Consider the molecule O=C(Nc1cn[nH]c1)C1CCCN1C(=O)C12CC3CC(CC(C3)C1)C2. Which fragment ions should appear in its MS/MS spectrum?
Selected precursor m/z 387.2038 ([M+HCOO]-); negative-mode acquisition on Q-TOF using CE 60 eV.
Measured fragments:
Dominant [over 30%] at m/z 108.020 [C4H2N3O-], 162.067 [C8H8N3O-], 204.141 [C13H18NO-], 341.199 [C19H25N4O2-].
Intermediate [5 to 30%] at m/z 150.066 [C7H8N3O-], 178.123 [C11H16NO-], 179.105, 341.213.
